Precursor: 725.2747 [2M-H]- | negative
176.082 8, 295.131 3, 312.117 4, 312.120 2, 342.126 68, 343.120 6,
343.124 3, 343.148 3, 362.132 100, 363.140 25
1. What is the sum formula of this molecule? C18H19F2N3O3
2. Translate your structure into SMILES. CC1Cc2c(C(=O)NC3(c4c(F)cccc4F)COC3)n[nH]c2C(C)O1
3. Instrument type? Bruker timsTOF Pro 2
4. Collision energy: 20 eV
5. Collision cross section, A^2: 265.7
